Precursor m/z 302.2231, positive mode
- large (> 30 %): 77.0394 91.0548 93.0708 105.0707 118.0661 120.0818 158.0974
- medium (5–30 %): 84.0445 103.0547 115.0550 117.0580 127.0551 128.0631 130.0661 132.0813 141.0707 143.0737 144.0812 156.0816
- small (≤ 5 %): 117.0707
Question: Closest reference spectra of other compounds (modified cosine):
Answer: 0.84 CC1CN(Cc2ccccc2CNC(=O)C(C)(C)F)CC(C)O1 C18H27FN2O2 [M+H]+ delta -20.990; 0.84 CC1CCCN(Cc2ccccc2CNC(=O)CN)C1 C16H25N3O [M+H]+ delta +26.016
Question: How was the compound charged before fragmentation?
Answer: [M+H]+
Question: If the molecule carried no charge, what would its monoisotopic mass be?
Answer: 301.2154
Question: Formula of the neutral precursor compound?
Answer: C18H27N3O
Question: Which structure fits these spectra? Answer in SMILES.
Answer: CC1CCCCN1Cc1ccccc1CNC(=O)C1(N)CC1
Question: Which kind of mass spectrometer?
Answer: Bruker timsTOF Pro 2
Question: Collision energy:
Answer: 60 eV
Question: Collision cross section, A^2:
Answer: 170.7
